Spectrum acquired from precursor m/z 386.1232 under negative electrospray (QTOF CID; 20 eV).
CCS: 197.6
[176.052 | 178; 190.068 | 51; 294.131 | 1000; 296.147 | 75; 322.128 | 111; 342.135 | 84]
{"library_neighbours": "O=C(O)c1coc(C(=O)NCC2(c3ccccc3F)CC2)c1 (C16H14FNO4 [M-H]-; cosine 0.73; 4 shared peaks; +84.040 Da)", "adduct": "[M-H]-", "neutral_mass": "387.1304", "formula": "C21H22FNO3S", "fragments": "342.135 C20H21FNOS-, 294.131 C19H17FNO-, 176.052 C10H7FNO-", "groups": "carboxylic acid, amide, thioether, benzene ring, piperidine, aryl fluoride", "smiles": "O=C(O)C1(c2ccccc2)CCN(C(=O)c2ccc(F)c(CSC)c2)CC1", "name": "1-{4-fluoro-3-[(methylsulfanyl)methyl]benzoyl}-4-phenylpiperidine-4-carboxylic acid"}
